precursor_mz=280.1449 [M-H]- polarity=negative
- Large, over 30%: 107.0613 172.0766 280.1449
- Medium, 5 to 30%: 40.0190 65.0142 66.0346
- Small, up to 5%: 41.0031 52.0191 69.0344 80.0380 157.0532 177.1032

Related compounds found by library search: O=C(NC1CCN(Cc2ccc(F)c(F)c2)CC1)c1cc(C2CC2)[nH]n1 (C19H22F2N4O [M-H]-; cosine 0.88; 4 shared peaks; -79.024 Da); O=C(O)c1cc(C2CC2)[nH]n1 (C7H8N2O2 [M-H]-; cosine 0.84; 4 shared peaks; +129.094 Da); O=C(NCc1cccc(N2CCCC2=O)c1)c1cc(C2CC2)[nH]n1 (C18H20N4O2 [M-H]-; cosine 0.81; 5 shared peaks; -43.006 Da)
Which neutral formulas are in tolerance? C17H19N3O (-2.3 ppm), C12H19F4N3 (+2.4 ppm), C10H16FN9 (+3.2 ppm), C9H21ClFN7 (-3.3 ppm); 6 CHNOPSFCl formulas within 5 ppm
What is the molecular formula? C17H19N3O
Which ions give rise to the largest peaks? 172.0766 C11H10NO-, 107.0613 C6H7N2-, 80.0380 C4H4N2-, 66.0346 C4H4N-, 65.0142 C3HN2-
Report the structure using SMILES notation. O=C(NC(c1ccccc1)C1CC1)c1cc(C2CC2)[nH]n1
Which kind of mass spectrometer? Orbitrap ID-X, MSn scans merged into one pseudo-MS2
Energy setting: stepped or merged NCE 20/30/40/60
